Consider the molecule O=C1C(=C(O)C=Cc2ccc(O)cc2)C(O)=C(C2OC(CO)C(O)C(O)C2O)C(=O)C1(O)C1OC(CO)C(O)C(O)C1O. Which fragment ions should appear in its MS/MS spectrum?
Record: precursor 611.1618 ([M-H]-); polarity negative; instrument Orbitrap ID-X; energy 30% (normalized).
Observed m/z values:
strong (>30%): 207.0504 283.0597 325.0702 403.1018 473.1066 491.1172 611.1589
medium (5-30%): 287.0551 295.0600 313.0704 385.0911 421.1124
